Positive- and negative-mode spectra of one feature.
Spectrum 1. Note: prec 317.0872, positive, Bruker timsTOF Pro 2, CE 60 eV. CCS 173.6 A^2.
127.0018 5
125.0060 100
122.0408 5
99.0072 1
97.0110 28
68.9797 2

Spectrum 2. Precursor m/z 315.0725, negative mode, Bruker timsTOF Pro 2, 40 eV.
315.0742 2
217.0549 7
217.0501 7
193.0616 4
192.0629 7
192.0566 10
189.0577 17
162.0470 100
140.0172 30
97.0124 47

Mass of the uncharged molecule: 316.0799 from 317.0872 as [M+H]+; 316.0798 from 315.0725 as [M-H]-.
{"formula": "C15H13FN4OS", "fragments": "from the [M-H]- precursor, 189.0577 C9H6FN4-, 162.0470 C8H5FN3-, 140.0172 C6H6NOS-", "smiles": "Cc1ccsc1C(=O)NCc1nc(-c2ccc(F)cc2)n[nH]1"}
